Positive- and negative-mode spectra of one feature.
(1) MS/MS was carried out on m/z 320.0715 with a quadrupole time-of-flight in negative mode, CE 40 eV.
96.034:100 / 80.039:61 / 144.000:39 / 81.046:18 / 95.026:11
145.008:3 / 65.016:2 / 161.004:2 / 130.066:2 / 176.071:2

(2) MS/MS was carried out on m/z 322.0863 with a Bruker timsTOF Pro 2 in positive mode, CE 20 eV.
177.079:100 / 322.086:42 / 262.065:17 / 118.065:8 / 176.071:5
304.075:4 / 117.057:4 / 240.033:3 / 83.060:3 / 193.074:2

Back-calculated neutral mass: 321.0788 from 320.0715 as [M-H]-; 321.0790 from 322.0863 as [M+H]+.
FORMULA: C14H15N3O4S
FRAGMENTS: from the [M+H]+ precursor, 304.075 C14H14N3O3S+, 262.065 C12H12N3O2S+, 177.079 C10H11NO2+, 176.071 C10H10NO2+, 118.065 C8H8N+
SMILES: c1(C)ncc(S(=O)(=O)N2CC(CC(=O)O)c3ccccc32)[nH]1
